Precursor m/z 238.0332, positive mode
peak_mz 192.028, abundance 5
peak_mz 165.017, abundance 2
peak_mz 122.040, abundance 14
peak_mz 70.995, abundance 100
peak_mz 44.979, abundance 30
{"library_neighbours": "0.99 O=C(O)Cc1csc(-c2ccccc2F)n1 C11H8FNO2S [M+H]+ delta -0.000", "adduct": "[M+H]+", "formula": "C11H8FNO2S", "smiles": "O=C(O)Cc1csc(-c2ccc(F)cc2)n1", "instrument": "Orbitrap ID-X", "collision_energy": "NCE 60"}
